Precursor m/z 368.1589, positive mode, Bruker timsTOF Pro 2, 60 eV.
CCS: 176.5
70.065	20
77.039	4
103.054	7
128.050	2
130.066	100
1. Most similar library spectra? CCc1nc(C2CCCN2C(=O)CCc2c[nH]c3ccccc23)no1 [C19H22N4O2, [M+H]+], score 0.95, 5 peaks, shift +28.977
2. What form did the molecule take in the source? [M+H]+
3. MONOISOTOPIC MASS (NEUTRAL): 367.1508
4. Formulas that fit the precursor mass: C16H25F3NO3P (-2.2 ppm), C18H20F3N3O2 (+2.3 ppm), C17H28ClF2NOS (-8.7 ppm); 77 CHNOPSFCl formulas within 10 ppm
5. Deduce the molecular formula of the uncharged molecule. C18H20F3N3O2
6. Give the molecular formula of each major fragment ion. 130.066 C9H8N+; 77.039 C6H5+; 70.065 C4H8N+
7. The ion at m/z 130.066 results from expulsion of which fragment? C9H13F3N2O2
8. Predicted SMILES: O=C(NCC(F)(F)F)C1CCCN1C(=O)CCn1ccc2ccccc21
